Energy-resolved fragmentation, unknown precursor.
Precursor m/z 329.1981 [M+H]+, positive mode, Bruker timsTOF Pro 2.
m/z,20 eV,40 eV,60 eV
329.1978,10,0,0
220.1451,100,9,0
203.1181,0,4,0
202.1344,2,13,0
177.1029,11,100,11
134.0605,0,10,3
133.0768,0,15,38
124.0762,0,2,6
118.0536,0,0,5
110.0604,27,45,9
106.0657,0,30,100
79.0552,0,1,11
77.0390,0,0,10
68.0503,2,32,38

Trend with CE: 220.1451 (C12H18N3O+) dominant early, 106.0657 (C7H8N+) dominant late.
Peak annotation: 220.1451 C12H18N3O+; 202.1344 C12H16N3+; 177.1029 C10H13N2O+; 133.0768 C8H9N2+; 110.0604 C6H8NO+; 106.0657 C7H8N+; 77.0390 C6H5+; 68.0503 C4H6N+. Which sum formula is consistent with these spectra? C18H24N4O2. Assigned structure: CCc1ccnc(C(=O)N2CCN(Cc3c(C)noc3C)CC2)c1.
